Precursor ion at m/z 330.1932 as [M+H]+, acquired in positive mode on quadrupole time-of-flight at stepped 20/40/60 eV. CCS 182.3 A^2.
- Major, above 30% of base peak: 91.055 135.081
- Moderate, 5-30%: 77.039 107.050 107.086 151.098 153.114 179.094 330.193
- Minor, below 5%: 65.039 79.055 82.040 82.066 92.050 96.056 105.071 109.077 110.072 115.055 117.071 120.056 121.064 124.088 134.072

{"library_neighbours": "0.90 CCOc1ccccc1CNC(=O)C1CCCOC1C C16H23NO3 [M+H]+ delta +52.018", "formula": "C17H23N5O2", "precursor_ion": "C17H24N5O2+", "fragments": "153.114 C7H13N4+; 135.081 C9H11O+; 91.055 C7H7+", "diagnostic_ions": "91.055 = benzyl/tropylium, 77.039 = phenyl", "smiles": "CCOc1ccccc1CNC(=O)N1CCC(c2nnc[nH]2)CC1"}
